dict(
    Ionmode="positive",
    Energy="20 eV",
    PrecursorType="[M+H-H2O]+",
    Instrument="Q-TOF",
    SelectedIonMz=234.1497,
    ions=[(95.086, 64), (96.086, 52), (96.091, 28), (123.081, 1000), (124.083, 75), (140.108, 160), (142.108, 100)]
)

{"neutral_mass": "251.1521", "formula": "C14H21NO3", "smiles": "O=C(NC1CCCCCC1C(=O)O)C1CC=CC1", "name": "2-(cyclopent-3-ene-1-amido)cycloheptane-1-carboxylic acid"}
